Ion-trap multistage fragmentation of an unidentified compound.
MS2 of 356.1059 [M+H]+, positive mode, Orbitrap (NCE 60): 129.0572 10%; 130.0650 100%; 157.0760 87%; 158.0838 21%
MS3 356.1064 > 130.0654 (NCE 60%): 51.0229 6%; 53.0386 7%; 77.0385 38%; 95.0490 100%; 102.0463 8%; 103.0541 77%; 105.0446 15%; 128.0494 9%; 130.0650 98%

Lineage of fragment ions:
C18H18N3O3S+ -(C9H10N2O3S)-> C9H8N+
What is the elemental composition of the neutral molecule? C18H17N3O3S
2D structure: CNC(=O)c1ccc(S(=O)(=O)N(C)c2cccc3cccnc23)cc1
